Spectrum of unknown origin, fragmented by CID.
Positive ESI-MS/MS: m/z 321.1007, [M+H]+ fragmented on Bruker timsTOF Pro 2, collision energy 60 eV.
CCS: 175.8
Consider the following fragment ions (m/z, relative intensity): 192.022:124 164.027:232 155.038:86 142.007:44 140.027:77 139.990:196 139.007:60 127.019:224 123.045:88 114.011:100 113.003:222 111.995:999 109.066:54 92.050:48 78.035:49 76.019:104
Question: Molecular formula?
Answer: C16H17ClN2O3
Question: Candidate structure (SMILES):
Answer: CCc1ccc(C2COCCN2C(=O)c2cncc(Cl)c2)o1
